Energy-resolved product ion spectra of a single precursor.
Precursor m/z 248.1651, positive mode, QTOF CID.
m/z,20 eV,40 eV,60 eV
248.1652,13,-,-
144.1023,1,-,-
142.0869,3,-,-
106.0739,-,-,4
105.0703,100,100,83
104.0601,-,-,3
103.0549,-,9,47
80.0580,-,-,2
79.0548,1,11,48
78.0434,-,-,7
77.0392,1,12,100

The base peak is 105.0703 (C8H9+) when the collision energy is low and 77.0392 (C6H5+) when it is high.
Adduct: [M+H]+
Fragments: 105.0703 C8H9+; 103.0549 C8H7+; 79.0548 C6H7+; 77.0392 C6H5+
Formula: C15H21NO2
Smiles: Cc1ccccc1CN1C(C)CCCC1C(=O)O
Name: rac-(2R,6R)-6-methyl-1-[(2-methylphenyl)methyl]piperidine-2-carboxylic acid
